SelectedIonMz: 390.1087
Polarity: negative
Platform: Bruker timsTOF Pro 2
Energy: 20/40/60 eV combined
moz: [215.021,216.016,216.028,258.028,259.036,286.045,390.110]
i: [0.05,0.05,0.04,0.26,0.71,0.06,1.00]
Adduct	[M-H]-
Fragments	286.045 C14H9FN3OS-, 259.036 C13H8FN2OS-, 258.028 C13H7FN2OS-
Formula	C22H18FN3OS
Groups	tertiary amine, benzene ring, thiophene, pyrimidine, aryl fluoride
Smiles	c1cccc2c1CCN(Cc1nc3cc(-c4ccc(F)cc4)sc3c(=O)[nH]1)C2
